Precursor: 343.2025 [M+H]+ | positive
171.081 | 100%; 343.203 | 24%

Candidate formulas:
C20H26N2O3 (+2.6 ppm), C16H30F3O2P (+4.9 ppm), C13H23FN8O2 (+7.1 ppm); 39 CHNOPSFCl formulas within 10 ppm
Which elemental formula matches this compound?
C20H26N2O3
Assigned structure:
c12ccc(CN3CCCC(O)(CC(=O)NC)C3)cc1ccc(OC)c2
Which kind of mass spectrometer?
Bruker timsTOF Pro 2
Which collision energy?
20 eV
CCS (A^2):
187.0
